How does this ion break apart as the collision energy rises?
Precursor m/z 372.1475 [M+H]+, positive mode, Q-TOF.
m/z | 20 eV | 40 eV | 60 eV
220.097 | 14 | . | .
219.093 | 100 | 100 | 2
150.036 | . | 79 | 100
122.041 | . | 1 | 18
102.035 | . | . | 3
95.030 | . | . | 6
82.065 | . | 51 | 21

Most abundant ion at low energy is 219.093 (C12H12FN2O+); at high energy it is 150.036 (C8H5FNO+).
Q: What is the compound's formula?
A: C18H18FN5O3
Q: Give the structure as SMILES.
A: O=C(NC1CC1)c1noc(C2CCCN2Cc2nc3cc(F)ccc3o2)n1
